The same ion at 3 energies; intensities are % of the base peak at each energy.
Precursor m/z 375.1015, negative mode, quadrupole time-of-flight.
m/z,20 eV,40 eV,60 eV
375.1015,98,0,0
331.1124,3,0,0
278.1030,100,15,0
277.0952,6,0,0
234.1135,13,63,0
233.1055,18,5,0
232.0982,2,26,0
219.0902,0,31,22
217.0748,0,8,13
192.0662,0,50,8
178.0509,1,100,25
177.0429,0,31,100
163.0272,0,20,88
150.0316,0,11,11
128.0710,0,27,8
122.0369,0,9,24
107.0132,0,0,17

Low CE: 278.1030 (C14H16NO5-) most intense. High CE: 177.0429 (C9H7NO3-) most intense.
Precursor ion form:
[M-H]-
From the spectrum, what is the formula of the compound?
C18H20N2O5S
Please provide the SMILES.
COc1cc(C(=O)N2CCCC(C(=O)O)C2)ccc1OCc1cscn1
